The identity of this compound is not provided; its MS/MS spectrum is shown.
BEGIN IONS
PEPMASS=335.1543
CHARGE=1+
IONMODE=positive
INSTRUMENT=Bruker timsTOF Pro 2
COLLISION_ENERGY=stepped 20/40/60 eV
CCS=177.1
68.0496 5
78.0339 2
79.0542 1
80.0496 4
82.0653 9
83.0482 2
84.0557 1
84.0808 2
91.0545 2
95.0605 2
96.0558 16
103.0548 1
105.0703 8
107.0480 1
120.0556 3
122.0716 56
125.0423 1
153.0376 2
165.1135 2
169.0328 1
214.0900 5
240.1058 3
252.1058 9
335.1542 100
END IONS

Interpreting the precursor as [M+H]+ gives M = 335.1543 - 1.0073, i.e. 334.1470 Da.
Mass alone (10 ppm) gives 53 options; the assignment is C16H22N4O2S, error +2.0 ppm, RDBE 8.
Explaining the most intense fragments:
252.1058 C13H18NO2S+, loss of C3H5N3
214.0900 C10H16NO2S+, loss of C6H7N3
122.0716 C6H8N3+, loss of C10H15NO2S
105.0703 C8H9+, loss of C8H14N4O2S
96.0558 C4H6N3+, loss of C12H17NO2S
82.0653 C5H8N+, loss of C11H15N3O2S
68.0496 C4H6N+, loss of C12H17N3O2S
Annotation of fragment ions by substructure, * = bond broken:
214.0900 *NCCS(=O)(=O)c1cc(C)ccc1C
122.0716 *C1CCc2ncnn2C1
105.0703 *c1cc(C)ccc1C
Answer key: N-[2-(2,5-dimethylbenzenesulfonyl)ethyl]-5H,6H,7H,8H-[1,2,4]triazolo[1,5-a]pyridin-6-amine (C16H22N4O2S); SMILES C1CC(NCCS(=O)(=O)c2cc(C)ccc2C)Cn2ncnc21
